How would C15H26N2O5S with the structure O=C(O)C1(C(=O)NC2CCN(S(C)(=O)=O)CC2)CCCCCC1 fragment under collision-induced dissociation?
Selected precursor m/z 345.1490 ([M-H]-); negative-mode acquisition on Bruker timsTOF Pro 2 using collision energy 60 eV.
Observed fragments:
dominant:
78.987	93.997	139.113	140.108	223.180
intermediate:
63.963	166.124	194.156
